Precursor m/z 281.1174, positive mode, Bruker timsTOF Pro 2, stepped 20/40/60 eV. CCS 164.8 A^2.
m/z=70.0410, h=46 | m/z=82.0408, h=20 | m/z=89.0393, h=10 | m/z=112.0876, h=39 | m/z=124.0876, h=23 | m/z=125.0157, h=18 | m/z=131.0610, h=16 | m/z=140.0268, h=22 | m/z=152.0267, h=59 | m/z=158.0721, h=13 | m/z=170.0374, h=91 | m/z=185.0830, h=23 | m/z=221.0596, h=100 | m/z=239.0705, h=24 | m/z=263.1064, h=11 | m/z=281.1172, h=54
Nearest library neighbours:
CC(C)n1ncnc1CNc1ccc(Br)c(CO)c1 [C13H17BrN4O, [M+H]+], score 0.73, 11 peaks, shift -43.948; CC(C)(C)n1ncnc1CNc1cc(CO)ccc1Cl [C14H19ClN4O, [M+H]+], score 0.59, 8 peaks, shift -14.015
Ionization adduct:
[M+H]+
Neutral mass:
280.1091
Formula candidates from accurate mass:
C18H16O3 (+0.6 ppm), C13H17ClN4O (+3.7 ppm), C11H13FN6O2 (+6.1 ppm); 28 CHNOPSFCl formulas within 10 ppm
Give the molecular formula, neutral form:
C13H17ClN4O
Precursor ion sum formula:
C13H18ClN4O+
Determine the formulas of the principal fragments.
221.0596 C10H10ClN4+; 170.0374 C8H9ClNO+; 152.0267 C8H7ClN+
Substructure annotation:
alcohol; aniline nitrogen; benzene ring; aryl chloride
Resolved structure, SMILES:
CC(C)n1ncnc1CNc1cccc(CO)c1Cl
Any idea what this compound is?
[2-chloro-3-({[1-(propan-2-yl)-1H-1,2,4-triazol-5-yl]methyl}amino)phenyl]methanol
